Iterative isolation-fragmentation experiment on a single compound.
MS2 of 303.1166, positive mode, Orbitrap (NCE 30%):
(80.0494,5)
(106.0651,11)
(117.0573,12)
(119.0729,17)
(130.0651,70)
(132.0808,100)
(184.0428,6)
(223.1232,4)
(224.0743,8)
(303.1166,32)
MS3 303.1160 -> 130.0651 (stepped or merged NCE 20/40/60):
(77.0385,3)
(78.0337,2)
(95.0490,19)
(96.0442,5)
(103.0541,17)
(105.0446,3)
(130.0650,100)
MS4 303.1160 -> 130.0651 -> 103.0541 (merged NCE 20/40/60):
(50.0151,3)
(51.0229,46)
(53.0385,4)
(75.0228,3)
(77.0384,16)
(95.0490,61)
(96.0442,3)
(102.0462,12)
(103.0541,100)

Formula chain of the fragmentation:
C16H19N2O2S+ -(C7H11NO2S)-> C9H8N+ -(CHN)-> C8H7+
How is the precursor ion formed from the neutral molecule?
[M+H]+
Assigned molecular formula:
C16H18N2O2S
Q: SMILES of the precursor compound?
CS(=O)(=O)c1ccccc1N1CCCC1c1cccnc1
